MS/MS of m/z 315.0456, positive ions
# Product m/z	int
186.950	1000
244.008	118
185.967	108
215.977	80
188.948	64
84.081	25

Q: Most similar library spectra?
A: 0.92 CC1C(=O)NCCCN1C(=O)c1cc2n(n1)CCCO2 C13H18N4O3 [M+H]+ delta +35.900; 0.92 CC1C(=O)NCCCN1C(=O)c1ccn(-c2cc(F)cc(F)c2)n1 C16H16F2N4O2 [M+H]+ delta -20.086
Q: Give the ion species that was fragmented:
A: [M+H]+
Q: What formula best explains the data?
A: C11H15BrN4O2
Q: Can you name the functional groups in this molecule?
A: amide, lactam, pyrazole, aryl bromide
Q: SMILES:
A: Cc1n[nH]c(C(=O)N2CCCNC(=O)C2C)c1Br
Q: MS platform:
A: Bruker timsTOF Pro 2
Q: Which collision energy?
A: 40 eV
Q: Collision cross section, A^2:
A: 160.2
